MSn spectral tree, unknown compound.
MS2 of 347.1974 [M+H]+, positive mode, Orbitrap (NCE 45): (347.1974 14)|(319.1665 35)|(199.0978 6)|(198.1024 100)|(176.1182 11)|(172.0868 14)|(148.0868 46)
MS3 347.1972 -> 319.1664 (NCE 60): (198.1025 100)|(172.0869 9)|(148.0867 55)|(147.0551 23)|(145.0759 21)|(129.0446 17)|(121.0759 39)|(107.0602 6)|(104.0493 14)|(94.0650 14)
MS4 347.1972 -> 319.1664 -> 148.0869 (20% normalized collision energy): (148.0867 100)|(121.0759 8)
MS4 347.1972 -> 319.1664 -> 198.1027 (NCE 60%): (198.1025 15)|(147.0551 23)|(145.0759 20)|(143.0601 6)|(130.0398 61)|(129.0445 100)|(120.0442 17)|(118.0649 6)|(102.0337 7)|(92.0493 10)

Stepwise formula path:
C20H23N6+ -(C2H4)-> C18H19N6+ -(C10H9N3)-> C8H10N3+
C20H23N6+ -(C2H4)-> C18H19N6+ -(C6H7N3)-> C12H12N3+
What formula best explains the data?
C20H22N6
Top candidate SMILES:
C1CCC1c1cc(N2CCN(c3cnc4ccccc4n3)CC2)ncn1
